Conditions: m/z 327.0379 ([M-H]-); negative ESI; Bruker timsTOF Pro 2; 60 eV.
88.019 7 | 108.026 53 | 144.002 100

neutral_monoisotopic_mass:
328.0449
Which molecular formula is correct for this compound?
C14H14ClFN2O2S
Peak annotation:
144.002 C6H4ClFN-; 108.026 C6H3FN-; 88.019 C6H2N-
Number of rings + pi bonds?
8
Structure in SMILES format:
Cc1cc(CSC(C)C(=O)Nc2ccc(F)cc2Cl)on1
